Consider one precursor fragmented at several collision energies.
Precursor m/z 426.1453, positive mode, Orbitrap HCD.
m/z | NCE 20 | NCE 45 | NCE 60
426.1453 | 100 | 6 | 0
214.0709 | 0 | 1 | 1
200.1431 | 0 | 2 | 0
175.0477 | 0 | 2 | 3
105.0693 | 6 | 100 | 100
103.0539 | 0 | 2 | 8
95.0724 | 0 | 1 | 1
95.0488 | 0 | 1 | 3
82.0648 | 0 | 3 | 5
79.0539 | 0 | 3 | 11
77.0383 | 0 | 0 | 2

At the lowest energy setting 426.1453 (C20H23F3N3O2S+) is the base peak; at the highest, 105.0693 (C8H9+) is.
1. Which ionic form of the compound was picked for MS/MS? [M+H]+
2. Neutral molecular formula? C20H22F3N3O2S
3. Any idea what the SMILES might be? O=S(=O)(CCc1ccccc1)N1CCC2CN(c3ccc(C(F)(F)F)cn3)CC21
